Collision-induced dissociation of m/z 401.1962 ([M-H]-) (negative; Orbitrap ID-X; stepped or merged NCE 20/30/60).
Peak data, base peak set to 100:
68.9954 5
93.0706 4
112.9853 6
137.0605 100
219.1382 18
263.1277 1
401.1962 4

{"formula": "C23H30O6", "smiles": "C(=O)(O)C1(O)C(C=O)=CC(OC(=O)C=CC=CC=CC)C2C(C)(C)CCCC21C", "name": "Ustusoic acid B"}
